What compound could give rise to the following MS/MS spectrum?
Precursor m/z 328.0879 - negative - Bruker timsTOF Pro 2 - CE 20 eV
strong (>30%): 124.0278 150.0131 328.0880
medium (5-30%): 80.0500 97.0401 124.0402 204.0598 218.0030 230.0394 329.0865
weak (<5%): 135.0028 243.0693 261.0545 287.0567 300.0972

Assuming [M-H]-, subtracting the adduct gives 328.0879 + 1.0073 = 329.0952 Da for the neutral.
Mass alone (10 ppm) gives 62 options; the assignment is C15H15N5O2S, error +1.6 ppm, RDBE 11.
The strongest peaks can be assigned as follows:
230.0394 C11H8N3OS-, loss of C4H6N2O
204.0598 C10H10N3S-, loss of C5H4N2O2
150.0131 C6H4N3S-, loss of C9H10N2O2
135.0028 C6H3N2S-, loss of C9H11N3O2
124.0402 C6H6NO2-, loss of C9H8N4S
97.0401 C4H5N2O-, loss of C11H9N3OS
80.0500 C5H6N-, loss of C10H8N4O2S
Give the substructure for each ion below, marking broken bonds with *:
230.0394 *C(=O)C1CCCN1c1ncnc2sccc12
204.0598 *C1CCCN1c1ncnc2sccc12
150.0131 *N(*)c1ncnc2sccc12
135.0028 *c1ncnc2sccc12
Verdict: Cc1nocc1NC(=O)C1CCCN1c1ncnc2sccc12 (formula C15H15N5O2S).
